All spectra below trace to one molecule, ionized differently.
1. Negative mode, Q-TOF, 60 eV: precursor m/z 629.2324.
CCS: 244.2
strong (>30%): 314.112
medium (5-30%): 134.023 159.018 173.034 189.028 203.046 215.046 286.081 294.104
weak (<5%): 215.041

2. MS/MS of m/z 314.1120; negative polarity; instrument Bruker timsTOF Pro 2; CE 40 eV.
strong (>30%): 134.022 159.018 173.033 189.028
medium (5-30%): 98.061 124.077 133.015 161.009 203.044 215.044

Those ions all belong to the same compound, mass 315.1198 from 629.2324 as [2M-H]-; 315.1193 from 314.1120 as [M-H]-.
Q: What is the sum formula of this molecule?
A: C14H16F3N3O2
Q: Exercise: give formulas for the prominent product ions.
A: from the [2M-H]- precursor, 314.112 C14H15F3N3O2-; 286.081 C12H11F3N3O2-; 189.028 C7H4F3N2O-; 173.034 C7H4F3N2-
Q: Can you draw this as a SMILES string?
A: O=C(NC1CN(C(=O)c2c[nH]c(C(F)(F)F)c2)C1)C1CCC1
Q: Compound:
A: N-{1-[5-(trifluoromethyl)-1H-pyrrole-3-carbonyl]azetidin-3-yl}cyclobutanecarboxamide
